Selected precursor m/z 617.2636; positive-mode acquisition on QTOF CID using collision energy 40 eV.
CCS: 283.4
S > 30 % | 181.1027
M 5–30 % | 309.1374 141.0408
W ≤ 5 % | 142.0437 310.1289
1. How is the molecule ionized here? [2M+H]+
2. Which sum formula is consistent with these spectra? C17H16N4O2
3. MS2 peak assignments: 181.1027 C14H13+, 141.0408 C4H5N4O2+
4. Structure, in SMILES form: Cc1cccc(-c2ccc(CNC(=O)c3nc(=O)[nH][nH]3)cc2)c1
